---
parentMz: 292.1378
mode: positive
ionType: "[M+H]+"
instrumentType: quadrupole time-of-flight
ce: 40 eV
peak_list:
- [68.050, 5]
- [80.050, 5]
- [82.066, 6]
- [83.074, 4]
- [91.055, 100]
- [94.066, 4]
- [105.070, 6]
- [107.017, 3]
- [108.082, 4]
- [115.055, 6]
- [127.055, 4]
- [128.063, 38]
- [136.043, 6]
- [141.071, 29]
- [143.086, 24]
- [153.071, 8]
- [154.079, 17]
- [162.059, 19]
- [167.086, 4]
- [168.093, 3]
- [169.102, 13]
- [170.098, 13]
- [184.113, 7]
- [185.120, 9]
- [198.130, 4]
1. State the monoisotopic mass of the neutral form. 291.1293
2. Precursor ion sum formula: C16H22NO2S+
3. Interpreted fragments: 162.059 C6H12NO2S+; 143.086 C11H11+; 141.071 C11H9+; 128.063 C10H8+; 91.055 C7H7+
4. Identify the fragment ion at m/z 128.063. C10H8+
5. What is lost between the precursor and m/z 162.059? C10H10
6. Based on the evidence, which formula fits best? C16H21NO2S
7. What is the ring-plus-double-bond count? 7
8. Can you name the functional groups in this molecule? tertiary amine; benzene ring; pyrrolidine
9. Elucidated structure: CS(=O)(=O)CCN1C2C=C(c3ccccc3)CC1CC2
